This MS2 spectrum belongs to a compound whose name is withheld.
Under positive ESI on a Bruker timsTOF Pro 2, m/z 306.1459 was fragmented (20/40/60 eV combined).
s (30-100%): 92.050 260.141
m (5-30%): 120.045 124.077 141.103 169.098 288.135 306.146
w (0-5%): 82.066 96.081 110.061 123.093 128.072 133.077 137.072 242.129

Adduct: [M+H]+
Precursor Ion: C15H20N3O4+
Formula: C15H19N3O4
Rdbe: 8
Smiles: CNC(=O)C1CCC(C(=O)O)N(C(=O)c2ncccc2C)C1
Name: (2S,5S)-5-(methylcarbamoyl)-1-(3-methylpyridine-2-carbonyl)piperidine-2-carboxylic acid
